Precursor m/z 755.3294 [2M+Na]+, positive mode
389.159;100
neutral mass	366.1692
formula	C20H22N4O3
instrument	Bruker timsTOF Pro 2
collision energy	40 eV
ccs	275.7
